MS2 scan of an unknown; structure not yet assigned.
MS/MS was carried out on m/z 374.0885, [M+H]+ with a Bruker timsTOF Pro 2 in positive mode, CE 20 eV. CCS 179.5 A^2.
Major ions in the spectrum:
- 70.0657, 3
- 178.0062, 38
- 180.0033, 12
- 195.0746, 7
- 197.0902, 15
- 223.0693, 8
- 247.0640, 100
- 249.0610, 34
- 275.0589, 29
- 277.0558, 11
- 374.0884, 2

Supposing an [M+H]+ ion, M works out to 374.0885 - 1.0073 = 373.0812 Da.
137 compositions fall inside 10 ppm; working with C16H15ClF3N3O2 (+2.0 ppm; RDBE 9).
Major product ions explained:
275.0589 C14H12ClN2O2+, loss of C2H4F3N
70.0657 C4H8N+, loss of C12H8ClF3N2O2; pyrrolinium (proline/pyrrolidine immonium)
Substructures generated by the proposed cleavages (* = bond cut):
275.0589 *C(=O)C1CCCN1C(=O)c1[nH]c2ccccc2c1Cl
70.0657 *C1CCCN1*
Pretty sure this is O=C(NCC(F)(F)F)C1CCCN1C(=O)c1[nH]c2ccccc2c1Cl - formula checks out as C16H15ClF3N3O2.
